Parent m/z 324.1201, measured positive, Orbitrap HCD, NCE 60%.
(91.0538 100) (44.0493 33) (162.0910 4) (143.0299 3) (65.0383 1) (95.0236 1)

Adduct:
[M+H]+
Formula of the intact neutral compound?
C17H16F3NO2
What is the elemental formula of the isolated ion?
C17H17F3NO2+
Key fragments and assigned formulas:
162.0910 C10H12NO+; 91.0538 C7H7+; 44.0493 C2H6N+
Annotation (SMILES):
O=C(Cc1ccccc1)NCCOc1cccc(C(F)(F)F)c1
